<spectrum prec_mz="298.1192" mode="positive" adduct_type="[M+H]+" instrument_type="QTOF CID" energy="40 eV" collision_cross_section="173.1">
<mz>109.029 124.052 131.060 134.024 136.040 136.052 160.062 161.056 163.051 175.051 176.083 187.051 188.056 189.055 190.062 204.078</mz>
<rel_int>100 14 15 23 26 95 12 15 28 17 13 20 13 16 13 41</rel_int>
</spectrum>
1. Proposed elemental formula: C16H15N3O3
2. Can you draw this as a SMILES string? Cn1cc(NC(=O)c2occc2COc2ccccc2)cn1
